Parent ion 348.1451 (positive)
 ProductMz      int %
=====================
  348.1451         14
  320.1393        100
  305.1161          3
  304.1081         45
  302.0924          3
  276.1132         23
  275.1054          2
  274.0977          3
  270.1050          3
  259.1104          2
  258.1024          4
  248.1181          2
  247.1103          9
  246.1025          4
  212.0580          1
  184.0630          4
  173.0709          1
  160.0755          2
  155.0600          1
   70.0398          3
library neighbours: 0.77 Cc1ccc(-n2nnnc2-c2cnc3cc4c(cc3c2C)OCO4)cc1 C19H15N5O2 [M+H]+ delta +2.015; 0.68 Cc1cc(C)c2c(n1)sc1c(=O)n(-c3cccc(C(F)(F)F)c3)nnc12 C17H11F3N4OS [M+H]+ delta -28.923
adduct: [M+H]+
neutral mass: 347.1382
formula: C19H17N5O2
groups: methoxy, benzene ring, pyridine
smiles: COc1cc2ncc(-c3nnnn3-c3ccccc3)c(C)c2cc1OC
instrument: Orbitrap ID-X
collision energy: NCE 15/20/60 merged
